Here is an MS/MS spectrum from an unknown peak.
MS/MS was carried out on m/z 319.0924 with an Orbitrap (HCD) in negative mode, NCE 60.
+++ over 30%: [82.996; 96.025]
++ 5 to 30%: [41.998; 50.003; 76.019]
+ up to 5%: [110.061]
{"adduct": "[M-H]-", "neutral_mass": "320.0995", "precursor_ion": "C16H16FN2O2S-", "fragments": "96.025 C5H3FN-, 82.996 C4H3S-, 41.998 CNO-", "diagnostic_ions": "41.998 = cyanate", "formula": "C16H17FN2O2S", "rdbe": "9", "groups": "amide, pyridine, thiophene, aryl fluoride", "smiles": "c1csc(C(NC(=O)c2cncc(F)c2)C2CCOCC2)c1"}
